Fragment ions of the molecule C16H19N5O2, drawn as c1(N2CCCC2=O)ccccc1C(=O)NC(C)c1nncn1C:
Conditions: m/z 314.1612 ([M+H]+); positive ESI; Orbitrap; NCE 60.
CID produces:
117.057[7] = C8H7N+
130.065[4] = C9H8N+
132.044[3] = C8H6NO+
132.081[65] = C9H10N+
142.065[3] = C10H8N+
160.076[100] = C10H10NO+
187.087[5] = C11H11N2O+
188.071[45] = C11H10NO2+
